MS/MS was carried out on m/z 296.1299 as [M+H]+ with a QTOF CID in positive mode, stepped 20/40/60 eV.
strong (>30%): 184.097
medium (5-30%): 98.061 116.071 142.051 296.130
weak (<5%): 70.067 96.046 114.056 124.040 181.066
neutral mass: 295.1220
candidate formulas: C15H18FNO4 (+2.2 ppm), C12H23Cl2N3O (+2.7 ppm), C13H18ClN5O (+8.9 ppm); 26 CHNOPSFCl formulas within 10 ppm
formula: C15H18FNO4
fragments: 116.071 C5H10NO2+, 98.061 C5H8NO+
groups: carboxylic acid, amide, benzene ring, pyrrolidine, aryl fluoride
smiles: O=C(O)C1CCN(C(=O)CCCOc2cccc(F)c2)C1
